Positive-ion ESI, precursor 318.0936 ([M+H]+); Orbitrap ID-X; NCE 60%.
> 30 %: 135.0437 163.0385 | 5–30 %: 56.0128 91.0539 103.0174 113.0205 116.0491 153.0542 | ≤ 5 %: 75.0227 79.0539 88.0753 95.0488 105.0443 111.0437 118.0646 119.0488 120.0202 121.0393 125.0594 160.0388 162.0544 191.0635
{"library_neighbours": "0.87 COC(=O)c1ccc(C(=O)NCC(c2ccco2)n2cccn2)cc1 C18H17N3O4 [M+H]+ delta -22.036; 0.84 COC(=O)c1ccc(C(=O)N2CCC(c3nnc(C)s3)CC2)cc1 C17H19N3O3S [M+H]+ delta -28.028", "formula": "C14H14F3NO4", "name": "methyl 4-[3-(2,2,2-trifluoroethoxy)azetidine-1-carbonyl]benzoate", "smiles": "COC(=O)c1ccc(C(=O)N2CC(OCC(F)(F)F)C2)cc1"}
